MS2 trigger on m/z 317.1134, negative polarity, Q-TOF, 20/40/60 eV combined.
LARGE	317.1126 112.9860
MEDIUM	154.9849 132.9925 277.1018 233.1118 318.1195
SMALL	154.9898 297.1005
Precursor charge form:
[M-H]-
Neutral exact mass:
318.1214
Precursor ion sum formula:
C14H19F2N2O2S-
Major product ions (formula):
277.1018 C14H17N2O2S-; 233.1118 C13H17N2S-; 154.9849 C6H2FNOS-; 132.9925 C5H3F2S-; 112.9860 C5H2FS-
What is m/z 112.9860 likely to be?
C5H2FS-
Which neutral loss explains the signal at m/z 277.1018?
F2H2
Candidate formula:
C14H20F2N2O2S
Rings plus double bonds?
5
What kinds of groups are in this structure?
amide; alcohol; tertiary amine; piperidine; thiophene
SMILES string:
CN1CCC(CCO)(NC(=O)c2ccsc2C(F)F)CC1
